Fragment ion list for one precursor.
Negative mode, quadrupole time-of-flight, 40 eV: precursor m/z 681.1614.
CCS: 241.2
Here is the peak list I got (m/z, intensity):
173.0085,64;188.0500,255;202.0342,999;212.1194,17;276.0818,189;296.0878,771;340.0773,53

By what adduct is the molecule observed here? [2M-H]-
Monoisotopic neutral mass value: 341.0846
Formula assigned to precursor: C28H31F2N6O8S2-
What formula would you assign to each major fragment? 340.0773 C14H15FN3O4S-; 296.0878 C13H15FN3O2S-; 202.0342 C8H9FNO2S-; 188.0500 C6H10N3O2S-
Interpret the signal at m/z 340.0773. C14H15FN3O4S-
Candidate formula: C14H16FN3O4S
IHD? 8
What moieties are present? carboxylic acid; sulfonamide; benzene ring; pyrazole; aryl fluoride
Please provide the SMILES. Cc1cc(C(=O)O)c(F)c(S(=O)(=O)N(C)CCn2cccn2)c1
